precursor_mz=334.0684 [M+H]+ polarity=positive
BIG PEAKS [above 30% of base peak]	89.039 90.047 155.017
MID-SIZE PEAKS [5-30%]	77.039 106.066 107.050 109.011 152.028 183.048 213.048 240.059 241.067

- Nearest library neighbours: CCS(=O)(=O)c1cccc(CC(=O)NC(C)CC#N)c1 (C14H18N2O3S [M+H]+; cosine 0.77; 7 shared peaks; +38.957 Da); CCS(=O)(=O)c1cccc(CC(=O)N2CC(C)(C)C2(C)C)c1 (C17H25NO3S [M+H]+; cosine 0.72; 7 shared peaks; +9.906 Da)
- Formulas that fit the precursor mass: C15H15N3O2S2 (+1.7 ppm), C14H17ClFNO3S (+2.9 ppm), C10H13FN5O5P (-8.1 ppm), C9H20ClN3O4S2 (+8.2 ppm); 84 CHNOPSFCl formulas within 10 ppm
- Assigned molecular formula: C15H15N3O2S2
- Structure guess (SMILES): CCS(=O)(=O)c1cccc(CNc2ncnc3ccsc23)c1
- MS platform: Bruker timsTOF Pro 2
- Energy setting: 60 eV
- Collision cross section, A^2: 177.7
